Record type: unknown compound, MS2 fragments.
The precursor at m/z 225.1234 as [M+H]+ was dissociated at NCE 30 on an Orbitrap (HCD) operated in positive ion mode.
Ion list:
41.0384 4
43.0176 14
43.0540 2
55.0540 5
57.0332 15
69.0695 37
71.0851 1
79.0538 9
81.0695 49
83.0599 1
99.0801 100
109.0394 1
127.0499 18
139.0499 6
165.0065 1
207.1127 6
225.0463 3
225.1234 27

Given [M+H]+, one obtains M = 225.1234 - 1.0073 = 224.1161 Da.
Mass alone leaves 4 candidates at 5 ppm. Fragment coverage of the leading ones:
C11H16N2O3 +0.1 ppm, 100%
C6H17ClN6O +4.0 ppm, 77%
C8H17FN2O4 -5.0 ppm, 66%
Fragment-based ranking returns C11H16N2O3; error = +0.1 ppm, RDBE = 5.
Identify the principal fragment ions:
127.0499 C5H7N2O2+, loss of C6H10O
99.0801 C6H11O+, loss of C5H6N2O2
81.0695 C6H9+, loss of C5H8N2O3
69.0695 C5H9+, loss of C6H8N2O3
57.0332 C3H5O+, loss of C8H12N2O2
Explained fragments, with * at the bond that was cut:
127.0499 *n1ncc(C(=O)O)c1C
99.0801 *CC1CCOCC1
Final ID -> Cc1c(C(=O)O)cnn1CC1CCOCC1 | C11H16N2O3
